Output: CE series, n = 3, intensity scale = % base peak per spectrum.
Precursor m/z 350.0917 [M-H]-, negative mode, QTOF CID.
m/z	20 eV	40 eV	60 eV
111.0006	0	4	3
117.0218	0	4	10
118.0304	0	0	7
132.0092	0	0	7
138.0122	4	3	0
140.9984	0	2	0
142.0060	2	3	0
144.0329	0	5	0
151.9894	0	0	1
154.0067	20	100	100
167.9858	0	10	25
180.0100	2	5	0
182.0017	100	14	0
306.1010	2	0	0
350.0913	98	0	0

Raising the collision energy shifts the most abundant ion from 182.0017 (C8H5ClNO2-) to 154.0067 (C7H5ClNO-).
{"formula": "C16H18ClN3O4", "smiles": "CC(=O)N1CCC(NC(=O)Cn2c(=O)oc3cc(Cl)ccc32)CC1", "name": "N-(1-acetylpiperidin-4-yl)-2-(6-chloro-2-oxo-2,3-dihydro-1,3-benzoxazol-3-yl)acetamide"}
